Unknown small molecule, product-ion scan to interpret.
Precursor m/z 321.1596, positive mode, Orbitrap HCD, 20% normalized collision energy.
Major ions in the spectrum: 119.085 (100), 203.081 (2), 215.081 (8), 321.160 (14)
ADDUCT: [M+H]+
FORMULA: C20H20N2O2
SMILES: COc1cccc(-c2ccc(=O)n(Cc3cc(C)ccc3C)n2)c1
